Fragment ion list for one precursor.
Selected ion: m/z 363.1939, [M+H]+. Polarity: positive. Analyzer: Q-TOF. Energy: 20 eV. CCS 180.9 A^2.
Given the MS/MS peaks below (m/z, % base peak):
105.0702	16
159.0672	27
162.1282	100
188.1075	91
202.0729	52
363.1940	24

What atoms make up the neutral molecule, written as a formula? C20H22N6O. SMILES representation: C=CCN(CCc1ccccc1)C(=O)NCc1cccnc1-n1cncn1. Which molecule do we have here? 3-(2-phenylethyl)-3-(prop-2-en-1-yl)-1-{[2-(1H-1,2,4-triazol-1-yl)pyridin-3-yl]methyl}urea.
